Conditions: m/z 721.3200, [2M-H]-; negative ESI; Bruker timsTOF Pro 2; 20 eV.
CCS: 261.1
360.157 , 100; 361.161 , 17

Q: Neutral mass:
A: 361.1638
Q: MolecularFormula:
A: C18H23N3O5
Q: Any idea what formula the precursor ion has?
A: C36H45N6O10-
